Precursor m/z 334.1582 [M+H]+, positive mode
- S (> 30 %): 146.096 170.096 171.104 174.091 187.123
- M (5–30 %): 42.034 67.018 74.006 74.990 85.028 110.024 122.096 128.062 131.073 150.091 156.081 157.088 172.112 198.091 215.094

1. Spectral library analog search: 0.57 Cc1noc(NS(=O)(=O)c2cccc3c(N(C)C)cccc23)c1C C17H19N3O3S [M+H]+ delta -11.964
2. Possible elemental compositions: C17H23N3O2S (-0.5 ppm), C11H26Cl2FN5O (+3.2 ppm), C12H26F3N3S2 (-3.3 ppm), C19H24ClNO2 (+4.1 ppm); 24 CHNOPSFCl formulas within 5 ppm
3. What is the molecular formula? C17H23N3O2S
4. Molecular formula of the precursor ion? C17H24N3O2S+
5. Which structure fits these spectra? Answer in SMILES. c1(C2N=C(SC)NC(C)=C2C(=O)OCC)ccc(N(C)C)cc1
6. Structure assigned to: ethyl 4-[4-(dimethylamino)phenyl]-6-methyl-2-(methylsulfanyl)-1,4-dihydropyrimidine-5-carboxylate
7. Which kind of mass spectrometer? Orbitrap ID-X
8. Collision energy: 60% (normalized)
